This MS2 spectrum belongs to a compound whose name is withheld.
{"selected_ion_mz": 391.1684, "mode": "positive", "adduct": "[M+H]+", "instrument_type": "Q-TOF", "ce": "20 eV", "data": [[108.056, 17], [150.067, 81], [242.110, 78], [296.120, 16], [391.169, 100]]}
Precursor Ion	C21H20FN6O+
Formula	C21H19FN6O
Smiles	c1ccnc(NCCC(=O)Nc2ccc3[nH]c(Cc4ccccc4F)nc3c2)n1
Name	N-{2-[(2-fluorophenyl)methyl]-1H-1,3-benzodiazol-5-yl}-3-[(pyrimidin-2-yl)amino]propanamide
